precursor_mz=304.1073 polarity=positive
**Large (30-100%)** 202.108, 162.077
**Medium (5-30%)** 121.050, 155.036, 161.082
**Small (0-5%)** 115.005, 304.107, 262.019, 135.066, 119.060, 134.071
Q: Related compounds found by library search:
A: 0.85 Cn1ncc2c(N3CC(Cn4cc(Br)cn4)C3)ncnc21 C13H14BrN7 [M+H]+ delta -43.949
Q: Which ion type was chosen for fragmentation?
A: [M+H]+
Q: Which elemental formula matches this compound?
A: C13H14ClN7
Q: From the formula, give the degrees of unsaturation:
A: 10
Q: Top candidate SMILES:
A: Cc1nnc2c(N3CC(Cn4cc(Cl)cn4)C3)nccn12
Q: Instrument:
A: Orbitrap ID-X
Q: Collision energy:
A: NCE 45
